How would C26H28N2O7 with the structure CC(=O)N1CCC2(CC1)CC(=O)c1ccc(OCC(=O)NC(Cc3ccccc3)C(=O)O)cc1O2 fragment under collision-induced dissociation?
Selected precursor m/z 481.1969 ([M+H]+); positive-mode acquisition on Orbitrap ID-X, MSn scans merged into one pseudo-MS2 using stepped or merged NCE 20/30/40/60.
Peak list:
strong: m/z 137.0231 [C7H5O3+], 103.0541 [C8H7+], 120.0806 [C8H10N+], 124.0755 [C7H10NO+], 296.0916 [C17H14NO4+], 81.0334 [C5H5O+], 77.0384 [C6H5+], 435.1913 [C25H27N2O5+], 132.0806 [C9H10N+], 51.0229 [C4H3+]
medium: m/z 105.0697 [C8H9+], 91.0541 [C7H7+], 95.0490 [C6H7O+], 53.0385 [C4H5+], 115.0541 [C9H7+], 117.0571 [C8H7N+], 68.9970 [C3HO2+], 130.0650 [C9H8N+], 481.1969 [C26H29N2O7+], 117.0697 [C9H9+]
